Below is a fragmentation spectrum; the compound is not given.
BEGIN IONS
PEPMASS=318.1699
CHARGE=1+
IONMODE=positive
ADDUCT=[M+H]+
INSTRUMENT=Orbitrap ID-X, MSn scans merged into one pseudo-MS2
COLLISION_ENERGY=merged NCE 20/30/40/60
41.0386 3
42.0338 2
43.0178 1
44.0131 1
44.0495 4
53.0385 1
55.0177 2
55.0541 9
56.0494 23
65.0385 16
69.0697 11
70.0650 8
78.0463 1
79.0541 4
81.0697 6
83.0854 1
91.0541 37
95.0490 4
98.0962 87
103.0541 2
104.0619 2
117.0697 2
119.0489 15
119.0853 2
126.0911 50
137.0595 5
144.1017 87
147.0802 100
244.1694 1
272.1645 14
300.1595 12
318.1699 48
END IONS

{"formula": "C18H23NO4", "smiles": "CC1CC(C(=O)O)CN(C(=O)Cc2ccc3c(c2)CCCO3)C1"}
